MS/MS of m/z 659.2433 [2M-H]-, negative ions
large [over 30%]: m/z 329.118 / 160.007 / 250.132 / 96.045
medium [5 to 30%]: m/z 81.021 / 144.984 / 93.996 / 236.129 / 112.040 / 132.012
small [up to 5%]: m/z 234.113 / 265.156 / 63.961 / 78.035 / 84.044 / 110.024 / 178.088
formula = C14H22N2O5S
rdbe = 5
smiles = CNS(=O)(=O)c1ccc(C(=O)NC2CC(C)(C)OC2(C)C)o1
instrument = Bruker timsTOF Pro 2
collision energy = 60 eV
ccs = 240.8
